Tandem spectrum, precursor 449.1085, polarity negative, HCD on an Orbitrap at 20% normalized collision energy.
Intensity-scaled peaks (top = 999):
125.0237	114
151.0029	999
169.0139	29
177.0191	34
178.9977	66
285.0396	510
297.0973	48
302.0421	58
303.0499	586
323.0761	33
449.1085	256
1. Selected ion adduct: [M-H]-
2. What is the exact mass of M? 450.1162
3. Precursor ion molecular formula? C21H21O11-
4. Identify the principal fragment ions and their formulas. 303.0499 C15H11O7-, 285.0396 C15H9O6-, 178.9977 C8H3O5-, 151.0029 C7H3O4-, 125.0237 C6H5O3-
5. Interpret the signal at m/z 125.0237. C6H5O3-
6. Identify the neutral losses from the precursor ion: C6H10O4 (an anhydro-deoxyhexose) to 303.0499
7. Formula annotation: C21H22O11
8. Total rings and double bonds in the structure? 11
9. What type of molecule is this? Flavonoids / Flavonoid glycosides
10. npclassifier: Shikimates and Phenylpropanoids / Flavonoids
11. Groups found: ketone, phenol, alcohol, glycoside, benzene ring
12. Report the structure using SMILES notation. CC1OC(OC2C(=O)c3c(O)cc(O)cc3OC2c2ccc(O)c(O)c2)C(O)C(O)C1O
13. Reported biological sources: Smilax glabra, Vitis vinifera, among others
